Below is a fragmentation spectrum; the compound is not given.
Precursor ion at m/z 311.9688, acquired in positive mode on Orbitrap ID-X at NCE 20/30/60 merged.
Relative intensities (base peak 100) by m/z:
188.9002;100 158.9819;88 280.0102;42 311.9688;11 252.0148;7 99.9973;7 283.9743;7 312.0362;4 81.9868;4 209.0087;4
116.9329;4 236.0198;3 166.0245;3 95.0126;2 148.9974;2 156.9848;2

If [M+H-H2O]+ is correct, the neutral compound is 311.9688 + 17.0033 = 328.9721 Da.
Elemental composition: C12H12BrNO3S, -0.1 ppm, RDBE 7.
Main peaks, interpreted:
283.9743 C11H11BrNOS+, loss of carbon monoxide (CO)
188.9002 C5H2BrOS+, loss of C7H9NO
81.9868 C4H2S+, loss of C8H9BrNO2
Which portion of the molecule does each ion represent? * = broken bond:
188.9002 *C(=O)c1cc(Br)cs1
81.9868 *c1csc(*)c1
With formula C12H12BrNO3S, the structure that explains the spectrum is CC(O)(CNC(=O)c1cc(Br)cs1)c1ccco1.
